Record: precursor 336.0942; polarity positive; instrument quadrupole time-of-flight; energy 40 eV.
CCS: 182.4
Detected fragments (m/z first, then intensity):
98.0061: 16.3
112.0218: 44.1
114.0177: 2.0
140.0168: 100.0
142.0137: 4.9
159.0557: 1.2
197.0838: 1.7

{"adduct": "[M+H]+", "formula": "C16H18ClN3OS", "smiles": "O=C(CCc1nccs1)N1CCN(c2ccc(Cl)cc2)CC1", "name": "1-[4-(4-chlorophenyl)piperazin-1-yl]-3-(1,3-thiazol-2-yl)propan-1-one"}
